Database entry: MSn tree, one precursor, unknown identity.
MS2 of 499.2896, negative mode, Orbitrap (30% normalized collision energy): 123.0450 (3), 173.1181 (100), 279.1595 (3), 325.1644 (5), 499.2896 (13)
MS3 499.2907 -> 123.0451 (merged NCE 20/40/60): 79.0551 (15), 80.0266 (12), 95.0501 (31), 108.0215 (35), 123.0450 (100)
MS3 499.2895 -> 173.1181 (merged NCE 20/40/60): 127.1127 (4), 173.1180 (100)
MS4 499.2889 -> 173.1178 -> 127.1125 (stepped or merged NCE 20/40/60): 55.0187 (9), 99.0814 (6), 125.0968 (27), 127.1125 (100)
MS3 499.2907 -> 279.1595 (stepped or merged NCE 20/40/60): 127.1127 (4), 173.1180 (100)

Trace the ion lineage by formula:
C26H43O9- -(C19H36O7)-> C7H7O2-
C26H43O9- -(C17H26O6)-> C9H17O3- -(CH2O2)-> C8H15O-
C26H43O9- -(C10H20O5)-> C16H23O4-
Precursor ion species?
[M-H]-
What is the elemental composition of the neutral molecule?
C26H44O9
What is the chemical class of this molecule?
Fatty Acyls / Fatty acids and conjugates
Resolved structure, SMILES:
CC(=CC(=O)OCCCCCCCCC(=O)O)CC1OCC(CC2OC2C(C)C(C)O)C(O)C1O
Substance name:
Mupirocin
Biological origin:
Pseudomonas fluorescens
